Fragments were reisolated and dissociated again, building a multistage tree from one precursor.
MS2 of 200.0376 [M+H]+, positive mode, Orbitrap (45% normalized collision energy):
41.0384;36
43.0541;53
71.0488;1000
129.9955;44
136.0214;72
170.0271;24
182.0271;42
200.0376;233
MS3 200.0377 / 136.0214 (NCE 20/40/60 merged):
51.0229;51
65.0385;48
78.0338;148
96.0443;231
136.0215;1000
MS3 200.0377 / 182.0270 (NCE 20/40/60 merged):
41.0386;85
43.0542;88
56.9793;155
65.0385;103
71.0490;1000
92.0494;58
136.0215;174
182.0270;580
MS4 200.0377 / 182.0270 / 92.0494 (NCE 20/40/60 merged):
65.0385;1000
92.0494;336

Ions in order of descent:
C8H10NO3S+, minus CH4O3 gives C7H6NS+
C8H10NO3S+, minus H2O gives C8H8NO2S+
FORMULA	C8H9NO3S
SMILES	O=C(O)c1csc(C2CCCO2)n1
NAME	2-(oxolan-2-yl)-1,3-thiazole-4-carboxylic acid
